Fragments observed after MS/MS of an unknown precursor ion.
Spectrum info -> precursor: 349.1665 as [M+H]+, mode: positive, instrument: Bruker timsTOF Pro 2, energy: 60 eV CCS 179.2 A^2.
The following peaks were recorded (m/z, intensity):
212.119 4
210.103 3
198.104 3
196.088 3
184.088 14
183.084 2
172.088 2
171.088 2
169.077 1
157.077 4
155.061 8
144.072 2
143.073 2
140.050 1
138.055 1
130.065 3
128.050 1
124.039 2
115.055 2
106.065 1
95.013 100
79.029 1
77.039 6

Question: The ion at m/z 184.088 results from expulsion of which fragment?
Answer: C9H11NO2
Question: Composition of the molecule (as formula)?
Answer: C20H20N4O2
Question: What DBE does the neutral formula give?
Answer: 13
Question: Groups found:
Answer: amide; aniline nitrogen; benzene ring; furan
Question: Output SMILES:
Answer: c1coc(C(=O)N2CCCN(c3ccc(-c4ccccc4)nn3)CC2)c1
